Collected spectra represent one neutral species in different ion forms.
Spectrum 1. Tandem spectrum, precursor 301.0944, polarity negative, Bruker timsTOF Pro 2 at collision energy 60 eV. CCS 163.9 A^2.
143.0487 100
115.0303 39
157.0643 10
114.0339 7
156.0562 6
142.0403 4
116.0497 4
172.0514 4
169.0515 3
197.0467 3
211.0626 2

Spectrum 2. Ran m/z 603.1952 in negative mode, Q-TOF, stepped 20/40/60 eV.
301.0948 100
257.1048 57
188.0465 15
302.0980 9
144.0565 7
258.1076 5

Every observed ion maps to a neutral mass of 302.1017 from 301.0944 as [M-H]-, 302.1012 from 603.1952 as [2M-H]-.
{"formula": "C14H14N4O4", "fragments": "from the [2M-H]- precursor, 301.0948 C14H13N4O4-, 257.1048 C13H13N4O2-, 144.0565 C8H6N3-", "smiles": "O=C(O)C1COCCN1C(=O)c1cccc(-c2ncn[nH]2)c1", "name": "4-[3-(1H-1,2,4-triazol-5-yl)benzoyl]morpholine-3-carboxylic acid"}
